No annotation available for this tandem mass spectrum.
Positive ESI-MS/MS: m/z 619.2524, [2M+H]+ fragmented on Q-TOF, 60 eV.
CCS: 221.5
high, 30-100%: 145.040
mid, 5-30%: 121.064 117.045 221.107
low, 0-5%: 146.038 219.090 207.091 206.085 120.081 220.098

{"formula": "C16H15N5O2", "smiles": "O=C(NCc1cccc(CO)c1)c1cccc(-n2cnnn2)c1"}
